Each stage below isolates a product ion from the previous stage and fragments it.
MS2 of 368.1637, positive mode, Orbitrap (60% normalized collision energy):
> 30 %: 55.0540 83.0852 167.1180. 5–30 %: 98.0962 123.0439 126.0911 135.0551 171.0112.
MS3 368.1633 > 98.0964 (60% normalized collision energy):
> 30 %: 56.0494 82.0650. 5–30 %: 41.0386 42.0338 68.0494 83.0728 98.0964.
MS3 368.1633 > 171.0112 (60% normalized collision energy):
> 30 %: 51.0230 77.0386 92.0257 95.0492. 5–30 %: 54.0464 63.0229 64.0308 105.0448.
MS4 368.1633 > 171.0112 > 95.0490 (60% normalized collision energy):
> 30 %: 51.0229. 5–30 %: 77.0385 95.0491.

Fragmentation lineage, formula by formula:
C17H26N3O4S+ -(C11H14N2O4S)-> C6H12N+
C17H26N3O4S+ -(C10H19N3O)-> C7H7O3S+ -(CO2S)-> C6H7O+
- Which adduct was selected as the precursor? [M+H]+
- Neutral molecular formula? C17H25N3O4S
- Structure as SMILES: C1(C)CCN(C(=O)NC2CN(S(=O)(=O)c3ccc(OC)cc3)C2)CC1
